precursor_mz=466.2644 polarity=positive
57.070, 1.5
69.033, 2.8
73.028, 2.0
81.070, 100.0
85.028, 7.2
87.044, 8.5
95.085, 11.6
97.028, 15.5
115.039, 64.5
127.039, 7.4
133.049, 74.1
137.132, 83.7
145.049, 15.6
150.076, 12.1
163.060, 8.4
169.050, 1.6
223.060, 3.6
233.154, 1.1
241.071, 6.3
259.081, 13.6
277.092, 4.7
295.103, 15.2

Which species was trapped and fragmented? [M+NH4]+. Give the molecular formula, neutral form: C21H36O10. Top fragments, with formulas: 295.103 C11H19O9+, 259.081 C11H15O7+, 145.049 C6H9O4+, 137.132 C10H17+, 133.049 C5H9O4+, 115.039 C5H7O3+, 97.028 C5H5O2+, 81.070 C6H9+. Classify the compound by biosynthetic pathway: Terpenoids / Monoterpenoids / Acyclic monoterpenoids. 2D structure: C1(O)C(OCC=C(C)CCC=C(C)C)OC(COC2OCC(O)(CO)C2O)C(O)C1O. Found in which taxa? Hypoxis obtusa, Hypoxis acuminata. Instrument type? Orbitrap ID-X. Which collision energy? 20% (normalized).
